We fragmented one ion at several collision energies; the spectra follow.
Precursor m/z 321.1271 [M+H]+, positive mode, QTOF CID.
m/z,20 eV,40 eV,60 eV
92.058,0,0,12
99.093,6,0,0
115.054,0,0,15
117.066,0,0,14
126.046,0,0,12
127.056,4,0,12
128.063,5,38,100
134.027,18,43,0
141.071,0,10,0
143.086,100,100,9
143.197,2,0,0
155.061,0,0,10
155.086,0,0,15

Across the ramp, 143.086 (C11H11+) is the base peak at the low end and 128.063 (C10H8+) at the high end.
- What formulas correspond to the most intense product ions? 155.061 C10H7N2+, 143.086 C11H11+, 141.071 C11H9+, 134.027 C4H8NO2S+, 128.063 C10H8+, 126.046 C10H6+, 115.054 C9H7+
- What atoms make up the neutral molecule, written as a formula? C16H20N2O3S
- Structure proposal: O=C(CN1CCCS1(=O)=O)NC1C2CCc3ccccc3C21
